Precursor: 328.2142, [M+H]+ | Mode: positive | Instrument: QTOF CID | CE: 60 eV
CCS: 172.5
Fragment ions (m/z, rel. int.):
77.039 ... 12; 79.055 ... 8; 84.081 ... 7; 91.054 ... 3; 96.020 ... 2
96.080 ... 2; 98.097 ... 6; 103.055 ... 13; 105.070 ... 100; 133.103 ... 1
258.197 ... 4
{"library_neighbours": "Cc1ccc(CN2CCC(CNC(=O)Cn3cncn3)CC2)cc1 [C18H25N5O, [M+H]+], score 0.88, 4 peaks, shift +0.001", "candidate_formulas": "C17H30ClN3O (-2.5 ppm), C18H25N5O (+3.1 ppm), C14H30FNO6 (+3.7 ppm), C15H29N5OS (-7.2 ppm); 16 CHNOPSFCl formulas within 10 ppm", "formula": "C18H25N5O", "fragments": "105.070 C8H9+; 103.055 C8H7+; 98.097 C6H12N+; 84.081 C5H10N+; 79.055 C6H7+; 77.039 C6H5+", "diagnostic_ions": "91.054 = benzyl/tropylium, 84.081 = tetrahydropyridinium (piperidine type), 77.039 = phenyl", "smiles": "c1cccc(CCCN2CCCC(n3cnc(C(N)=O)n3)C2)c1C"}
